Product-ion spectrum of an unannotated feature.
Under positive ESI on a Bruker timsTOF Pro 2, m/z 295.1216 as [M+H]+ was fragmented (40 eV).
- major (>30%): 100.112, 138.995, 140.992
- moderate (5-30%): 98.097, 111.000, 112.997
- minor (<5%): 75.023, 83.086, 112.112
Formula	C15H19ClN2O2
Smiles	O=C(NCC(=O)N1CCCCCC1)c1ccc(Cl)cc1
